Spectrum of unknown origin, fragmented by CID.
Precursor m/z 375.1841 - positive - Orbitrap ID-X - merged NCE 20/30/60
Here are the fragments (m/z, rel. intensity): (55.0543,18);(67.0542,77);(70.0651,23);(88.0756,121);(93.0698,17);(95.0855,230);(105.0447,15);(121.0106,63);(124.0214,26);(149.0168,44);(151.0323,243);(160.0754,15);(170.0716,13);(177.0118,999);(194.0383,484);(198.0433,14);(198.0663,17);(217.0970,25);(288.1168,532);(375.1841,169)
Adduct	[M+H]+
Neutral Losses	C4H9NO (morpholine) to 288.1168
Formula	C19H26N4O2S
Smiles	CC(NC(=O)c1ccc(-c2ccn[nH]2)s1)C1(N2CCOCC2)CCCC1
